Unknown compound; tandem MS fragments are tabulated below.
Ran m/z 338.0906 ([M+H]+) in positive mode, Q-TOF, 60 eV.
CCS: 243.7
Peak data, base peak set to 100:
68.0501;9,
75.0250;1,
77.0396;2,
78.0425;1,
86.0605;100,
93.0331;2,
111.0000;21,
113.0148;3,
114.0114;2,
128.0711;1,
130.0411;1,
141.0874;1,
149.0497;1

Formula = C15H16ClN3O4
Groups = amide; alcohol; benzene ring; pyrrolidine; aryl chloride
Smiles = CC(=O)N1CC(O)CC1c1nc(COc2ccc(Cl)cc2)no1
